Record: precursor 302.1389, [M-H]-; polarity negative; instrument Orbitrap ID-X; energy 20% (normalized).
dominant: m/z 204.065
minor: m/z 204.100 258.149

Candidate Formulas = C12H21F4NO3 (+1.4 ppm), C10H18FN7O3 (+2.2 ppm), C15H23F2NOS (-2.2 ppm), C17H21NO4 (-2.9 ppm), C8H23FN5O4P (-3.3 ppm); 11 CHNOPSFCl formulas within 5 ppm
Formula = C17H21NO4
Smiles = COc1ccc(NC(=O)C2CC(=O)OC23CCCCC3)cc1
